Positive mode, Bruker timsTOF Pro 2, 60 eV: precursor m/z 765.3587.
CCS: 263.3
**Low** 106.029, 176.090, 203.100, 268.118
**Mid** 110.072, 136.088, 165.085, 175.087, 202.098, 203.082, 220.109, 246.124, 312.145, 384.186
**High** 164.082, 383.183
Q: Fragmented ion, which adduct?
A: [2M+H]+
Q: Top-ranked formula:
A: C19H22N6O3
Q: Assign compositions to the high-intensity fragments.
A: 383.183 C19H23N6O3+; 246.124 C13H16N3O2+; 202.098 C11H12N3O+; 175.087 C10H11N2O+; 164.082 C8H10N3O+
Q: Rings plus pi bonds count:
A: 12
Q: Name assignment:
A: N-[1-(1-methyl-1H-pyrazol-4-yl)-2-oxopyrrolidin-3-yl]-6-(pyrrolidine-1-carbonyl)pyridine-2-carboxamide
Q: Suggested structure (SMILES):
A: Cn1cc(N2CCC(NC(=O)c3cccc(C(=O)N4CCCC4)n3)C2=O)cn1
